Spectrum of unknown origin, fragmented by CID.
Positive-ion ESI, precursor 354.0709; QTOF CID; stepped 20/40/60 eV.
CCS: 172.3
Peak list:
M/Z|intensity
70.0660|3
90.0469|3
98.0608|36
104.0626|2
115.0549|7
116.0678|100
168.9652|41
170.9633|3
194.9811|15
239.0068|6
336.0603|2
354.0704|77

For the [M+H]+ case the neutral comes to 354.0709 - 1.0073 = 353.0636 Da.
The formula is C16H20BrNO3 (+2.7 ppm, RDBE 7).
Taking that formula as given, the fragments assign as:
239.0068 C11H12BrO+, loss of C5H9NO2
194.9811 C9H8Br+, loss of C7H13NO3
168.9652 C7H6Br+, loss of C9H15NO3
115.0549 C9H7+, loss of C7H14BrNO3
98.0608 C5H8NO+, loss of C11H13BrO2
90.0469 C7H6+, loss of C9H15BrNO3
70.0660 C4H8N+, loss of C12H13BrO3; pyrrolinium (proline/pyrrolidine immonium)
Substructure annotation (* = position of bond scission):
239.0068 *C(=O)CCCCc1ccc(Br)cc1
194.9811 *CCCc1ccc(Br)cc1
168.9652 *Cc1ccc(Br)cc1
115.0549 *CCCc1ccc(*)cc1
Compound: 1-[5-(4-bromophenyl)pentanoyl]pyrrolidine-3-carboxylic acid. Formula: C16H20BrNO3. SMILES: O=C(O)C1CCN(C(=O)CCCCc2ccc(Br)cc2)C1.
